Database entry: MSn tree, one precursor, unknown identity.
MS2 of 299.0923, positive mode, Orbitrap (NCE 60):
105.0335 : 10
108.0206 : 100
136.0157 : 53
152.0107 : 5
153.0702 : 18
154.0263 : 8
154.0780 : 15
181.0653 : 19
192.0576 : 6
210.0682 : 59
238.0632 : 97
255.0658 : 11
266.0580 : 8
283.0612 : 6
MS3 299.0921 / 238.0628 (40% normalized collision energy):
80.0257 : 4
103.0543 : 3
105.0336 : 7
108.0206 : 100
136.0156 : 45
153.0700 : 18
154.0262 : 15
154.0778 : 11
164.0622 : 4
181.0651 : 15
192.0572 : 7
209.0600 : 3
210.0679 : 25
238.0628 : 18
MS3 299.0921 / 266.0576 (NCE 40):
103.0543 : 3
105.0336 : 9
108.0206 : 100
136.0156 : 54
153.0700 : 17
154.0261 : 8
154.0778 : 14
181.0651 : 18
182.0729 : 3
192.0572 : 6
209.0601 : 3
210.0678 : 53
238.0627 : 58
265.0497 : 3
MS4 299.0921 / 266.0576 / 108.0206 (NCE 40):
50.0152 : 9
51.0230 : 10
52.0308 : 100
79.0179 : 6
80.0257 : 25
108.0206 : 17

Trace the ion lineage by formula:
C17H15O5+, minus C2H5O2 gives C15H10O3+
C17H15O5+, minus CH5O gives C16H10O4+
Q: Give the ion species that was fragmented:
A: [M+H]+
Q: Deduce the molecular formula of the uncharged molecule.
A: C17H14O5
Q: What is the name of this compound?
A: Mosloflavone
Q: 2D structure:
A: c1(O)c(OC)c(OC)cc2oc(-c3ccccc3)cc(=O)c12
Q: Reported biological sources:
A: Muntingia calabura, Mosla soochowensis and others
